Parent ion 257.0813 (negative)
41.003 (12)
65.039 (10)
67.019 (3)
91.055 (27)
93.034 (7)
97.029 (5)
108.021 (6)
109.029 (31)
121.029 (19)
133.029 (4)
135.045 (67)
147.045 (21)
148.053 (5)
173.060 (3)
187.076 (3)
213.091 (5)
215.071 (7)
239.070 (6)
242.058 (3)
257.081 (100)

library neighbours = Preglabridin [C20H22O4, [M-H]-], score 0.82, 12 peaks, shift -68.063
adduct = [M-H]-
formula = C15H14O4
fragments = 135.045 C8H7O2-; 109.029 C6H5O2-; 91.055 C7H7-
class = Phenylpropanoids and polyketides > Isoflavonoids > Isoflavans
np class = Shikimates and Phenylpropanoids / Isoflavonoids / Isoflavanones
groups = phenol; benzene ring
smiles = Oc1ccc(C2COc3cc(O)ccc3C2)c(O)c1
name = Demethylvestitol, (R)-
main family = Fabaceae
instrument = Orbitrap ID-X
collision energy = merged NCE 20/30/60
